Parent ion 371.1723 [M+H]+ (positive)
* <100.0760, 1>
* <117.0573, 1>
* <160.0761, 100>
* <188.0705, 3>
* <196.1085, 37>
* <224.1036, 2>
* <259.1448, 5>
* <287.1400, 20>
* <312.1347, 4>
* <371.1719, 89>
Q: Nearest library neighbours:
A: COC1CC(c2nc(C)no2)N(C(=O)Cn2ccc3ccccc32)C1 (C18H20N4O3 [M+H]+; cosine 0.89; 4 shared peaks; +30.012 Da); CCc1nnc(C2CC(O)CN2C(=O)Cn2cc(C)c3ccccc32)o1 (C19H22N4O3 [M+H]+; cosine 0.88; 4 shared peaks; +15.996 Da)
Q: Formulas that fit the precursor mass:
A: C19H22N4O4 (+2.5 ppm), C14H28FN2O6P (-5.1 ppm), C12H27N4O7P (+8.9 ppm); 76 CHNOPSFCl formulas within 10 ppm
Q: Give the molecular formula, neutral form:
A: C19H22N4O4
Q: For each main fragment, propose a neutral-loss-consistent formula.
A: 287.1400 C16H19N2O3+; 196.1085 C9H14N3O2+; 160.0761 C10H10NO+
Q: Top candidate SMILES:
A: COc1ccc2c(ccn2CC(=O)N2CC(OC)CC2c2nnc(C)o2)c1
Q: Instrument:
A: Bruker timsTOF Pro 2
Q: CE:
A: 20 eV
Q: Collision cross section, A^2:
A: 179.9
